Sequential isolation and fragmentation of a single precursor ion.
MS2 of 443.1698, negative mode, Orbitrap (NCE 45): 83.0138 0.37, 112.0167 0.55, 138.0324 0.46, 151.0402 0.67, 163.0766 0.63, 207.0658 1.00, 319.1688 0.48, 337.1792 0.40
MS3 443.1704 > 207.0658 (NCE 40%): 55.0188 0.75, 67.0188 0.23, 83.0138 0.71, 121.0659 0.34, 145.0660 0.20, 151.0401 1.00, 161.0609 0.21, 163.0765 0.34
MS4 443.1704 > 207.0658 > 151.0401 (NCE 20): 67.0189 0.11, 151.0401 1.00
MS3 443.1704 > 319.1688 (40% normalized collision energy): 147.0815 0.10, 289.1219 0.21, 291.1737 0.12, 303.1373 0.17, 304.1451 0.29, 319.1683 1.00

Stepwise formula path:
C24H27O8- -(C13H16O4)-> C11H11O4- -(C3H4O)-> C8H7O3-
C24H27O8- -(C2H4O6)-> C22H23O2-
Which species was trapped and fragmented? [M-H]-
Formula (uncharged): C24H28O8
Name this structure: Purpurogenolide E
Any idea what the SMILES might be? CC1OC2OC(=O)C3(C)CC4=C(CO)C5=C(CC(=O)C4(C)C(C1=O)C23)C(C)(C)OC(=O)C5
Isolated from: Penicillium purpurogenum
